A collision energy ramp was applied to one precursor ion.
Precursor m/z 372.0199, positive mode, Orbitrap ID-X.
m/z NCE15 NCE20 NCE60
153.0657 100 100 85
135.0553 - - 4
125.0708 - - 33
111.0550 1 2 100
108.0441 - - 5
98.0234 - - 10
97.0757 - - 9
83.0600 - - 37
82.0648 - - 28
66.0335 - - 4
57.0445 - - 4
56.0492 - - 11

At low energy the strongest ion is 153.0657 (C7H9N2O2+), but at high energy 111.0550 (C5H7N2O+) outgrows it.
1. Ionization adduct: [M+H]+
2. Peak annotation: 153.0657 C7H9N2O2+, 125.0708 C6H9N2O+, 111.0550 C5H7N2O+, 83.0600 C4H7N2+, 82.0648 C5H8N+, 56.0492 C3H6N+
3. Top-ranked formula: C13H14IN3O2
4. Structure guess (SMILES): CC1=NNC(=O)C(CC(=O)Nc2ccc(I)cc2)C1
